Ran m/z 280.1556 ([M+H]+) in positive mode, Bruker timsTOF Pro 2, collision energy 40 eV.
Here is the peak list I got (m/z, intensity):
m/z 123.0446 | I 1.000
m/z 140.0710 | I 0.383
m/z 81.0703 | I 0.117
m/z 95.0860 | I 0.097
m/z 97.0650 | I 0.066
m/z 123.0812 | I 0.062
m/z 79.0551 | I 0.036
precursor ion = C15H22NO4+
formula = C15H21NO4
groups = carboxylic acid; amide; furan
smiles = CCc1ccc(C(=O)NC2(CC(=O)O)CCCCC2)o1
